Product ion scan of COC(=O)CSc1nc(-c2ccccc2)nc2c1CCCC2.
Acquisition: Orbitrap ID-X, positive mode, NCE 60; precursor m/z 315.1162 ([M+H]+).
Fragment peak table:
m/e,intensity,Ion
79.054,33,C6H7+
104.049,31,
138.037,37,
209.107,57,C14H13N2+
223.123,100,
227.064,95,C13H11N2S+
241.079,88,C14H13N2S+
255.095,76,C15H15N2S+
